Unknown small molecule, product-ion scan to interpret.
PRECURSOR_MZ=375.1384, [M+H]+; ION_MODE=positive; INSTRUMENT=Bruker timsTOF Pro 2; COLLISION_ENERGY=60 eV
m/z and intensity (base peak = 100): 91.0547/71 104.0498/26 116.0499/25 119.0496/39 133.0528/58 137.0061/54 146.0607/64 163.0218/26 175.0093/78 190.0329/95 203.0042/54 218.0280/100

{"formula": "C19H22N2O4S", "smiles": "COc1ccccc1-c1nc(C(=O)N2CCCCC2CCC(=O)O)cs1", "name": "3-{1-[2-(2-methoxyphenyl)-1,3-thiazole-4-carbonyl]piperidin-2-yl}propanoic acid"}
